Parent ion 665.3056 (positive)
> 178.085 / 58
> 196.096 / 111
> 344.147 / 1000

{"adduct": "[2M+Na]+", "formula": "C17H23NO5", "smiles": "COc1ccccc1CC(=O)N(CCC(=O)O)CC1CCCO1", "instrument": "Bruker timsTOF Pro 2", "collision_energy": "20/40/60 eV combined", "ccs": "246.4"}
